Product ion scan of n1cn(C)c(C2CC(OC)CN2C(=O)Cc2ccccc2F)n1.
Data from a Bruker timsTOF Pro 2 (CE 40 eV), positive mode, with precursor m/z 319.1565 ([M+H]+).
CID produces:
short [up to 5%]:
134.072
medium [5 to 30%]:
68.050 [C4H6N+], 109.046 [C7H6F+]
tall [over 30%]:
84.056 [C3H6N3+], 100.076 [C5H10NO+]
